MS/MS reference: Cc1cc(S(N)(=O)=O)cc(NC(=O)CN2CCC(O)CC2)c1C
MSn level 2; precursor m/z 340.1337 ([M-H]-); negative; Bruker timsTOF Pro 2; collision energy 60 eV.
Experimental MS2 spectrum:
mass/charge;I(rel) %
78.9730;16
79.9816;100
119.0730;65
119.0764;13
135.0929;11
143.0700;6
146.0610;6
147.0589;3
161.0725;6
183.0345;34
183.0383;29
198.0526;4
199.0545;71
222.0442;4
238.0656;5
